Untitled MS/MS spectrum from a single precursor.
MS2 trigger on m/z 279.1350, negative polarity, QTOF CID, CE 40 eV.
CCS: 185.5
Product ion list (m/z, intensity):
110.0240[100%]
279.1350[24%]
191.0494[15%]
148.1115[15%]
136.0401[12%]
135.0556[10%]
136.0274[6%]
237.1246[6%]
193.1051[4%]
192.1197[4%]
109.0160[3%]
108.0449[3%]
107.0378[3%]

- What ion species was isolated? [M-H]-
- Neutral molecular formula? C14H20N2O4
- Canonical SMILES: CC(C)CC1COCCN1C(=O)c1cc(O)cc(O)n1
